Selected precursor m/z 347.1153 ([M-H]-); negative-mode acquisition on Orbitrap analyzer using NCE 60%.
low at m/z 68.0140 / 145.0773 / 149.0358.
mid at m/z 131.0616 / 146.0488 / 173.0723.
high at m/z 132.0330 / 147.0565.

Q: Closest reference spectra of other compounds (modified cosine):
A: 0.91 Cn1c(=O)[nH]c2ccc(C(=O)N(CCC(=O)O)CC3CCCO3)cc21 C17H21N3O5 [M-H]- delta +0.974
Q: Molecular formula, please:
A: C19H16N4O3
Q: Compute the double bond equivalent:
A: 14
Q: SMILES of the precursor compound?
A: Cn1c(=O)[nH]c2ccc(C(=O)Nc3ccc(C)c(-c4ncco4)c3)cc21
